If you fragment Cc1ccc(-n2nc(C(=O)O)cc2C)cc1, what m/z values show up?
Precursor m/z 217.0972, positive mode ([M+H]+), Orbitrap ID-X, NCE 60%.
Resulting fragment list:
• 155.0603=999 C10H7N2+
• 156.0681=850 C10H8N2+
• 103.0541=346
• 130.0651=170
• 217.0972=114 C12H13N2O2+
• 91.0542=89 C7H7+
• 95.0491=89
• 144.0808=87
• 169.0761=53 C11H9N2+
• 129.0573=46
• 128.0495=37
• 143.0730=31
• 199.0867=30 C12H11N2O+
• 115.0542=29
• 117.0698=28
• 132.0807=28
